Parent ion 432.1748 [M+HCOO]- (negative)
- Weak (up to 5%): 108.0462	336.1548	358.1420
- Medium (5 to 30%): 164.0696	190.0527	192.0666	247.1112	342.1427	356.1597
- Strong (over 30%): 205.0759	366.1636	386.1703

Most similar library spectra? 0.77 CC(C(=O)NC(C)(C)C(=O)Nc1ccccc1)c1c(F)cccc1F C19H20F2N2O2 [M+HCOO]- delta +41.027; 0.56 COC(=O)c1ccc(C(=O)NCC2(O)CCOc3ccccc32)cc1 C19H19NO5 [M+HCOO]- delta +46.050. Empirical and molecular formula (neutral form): C18H24F3N3O3. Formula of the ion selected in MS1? C19H25F3N3O5-. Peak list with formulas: 386.1703 C18H23F3N3O3-, 366.1636 C18H22F2N3O3-, 356.1597 C17H21F3N3O2-, 192.0666 C10H10NO3-, 164.0696 C7H9F3N-. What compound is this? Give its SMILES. O=C(CN1CCCN(CC(F)(F)F)CC1)Nc1ccc2c(c1)OCCCO2. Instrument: Bruker timsTOF Pro 2. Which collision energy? 40 eV. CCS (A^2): 203.9.
